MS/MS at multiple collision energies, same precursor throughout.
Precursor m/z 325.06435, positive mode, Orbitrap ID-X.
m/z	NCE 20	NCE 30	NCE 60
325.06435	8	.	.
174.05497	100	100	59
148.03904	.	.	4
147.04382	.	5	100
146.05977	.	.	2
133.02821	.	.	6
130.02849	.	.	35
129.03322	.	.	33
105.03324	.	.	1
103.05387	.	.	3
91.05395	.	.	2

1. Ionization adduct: [M+H]+
2. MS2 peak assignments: 174.05497 C10H8NO2+; 130.02849 C8H4NO+; 129.03322 C9H5O+
3. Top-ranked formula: C17H12N2O3S
4. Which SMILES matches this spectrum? O=C1c2ccccc2C(=O)N1CCSc1nc2ccccc2o1
